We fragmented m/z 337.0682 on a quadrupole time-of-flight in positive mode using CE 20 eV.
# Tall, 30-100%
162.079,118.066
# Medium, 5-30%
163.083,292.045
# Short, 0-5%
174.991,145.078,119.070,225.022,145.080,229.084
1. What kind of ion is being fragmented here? [M+H]+
2. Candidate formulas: C15H16N2O3S2 (+2.1 ppm), C18H12F4S (+4.0 ppm), C15H19ClF2S2 (+7.3 ppm), C11H14ClFN4O5 (-8.2 ppm), C9H21ClN2O5S2 (+8.6 ppm); 113 CHNOPSFCl formulas within 10 ppm
3. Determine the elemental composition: C15H16N2O3S2
4. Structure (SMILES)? CCc1ccc(S(=O)(=O)N2CC(C(N)=O)c3ccccc32)s1
